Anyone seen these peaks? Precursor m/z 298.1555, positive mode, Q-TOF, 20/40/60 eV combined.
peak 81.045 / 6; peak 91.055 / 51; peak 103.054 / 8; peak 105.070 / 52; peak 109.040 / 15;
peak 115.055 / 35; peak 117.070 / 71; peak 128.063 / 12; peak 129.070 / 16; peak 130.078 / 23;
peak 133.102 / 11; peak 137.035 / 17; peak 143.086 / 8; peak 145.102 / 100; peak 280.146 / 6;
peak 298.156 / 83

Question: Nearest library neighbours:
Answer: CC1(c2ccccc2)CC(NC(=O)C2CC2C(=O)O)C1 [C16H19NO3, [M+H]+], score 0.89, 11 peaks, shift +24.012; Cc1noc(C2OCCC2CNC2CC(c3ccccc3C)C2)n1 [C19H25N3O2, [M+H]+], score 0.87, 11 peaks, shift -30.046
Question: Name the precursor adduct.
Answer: [M+H]+
Question: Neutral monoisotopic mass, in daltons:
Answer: 297.1477
Question: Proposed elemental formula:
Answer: C17H19N3O2
Question: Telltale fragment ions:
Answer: 91.055 = benzyl/tropylium
Question: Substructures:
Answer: amide; methoxy; benzene ring
Question: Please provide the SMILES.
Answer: CCC1c2ccccc2CCN1C(=O)c1ccc(OC)nn1
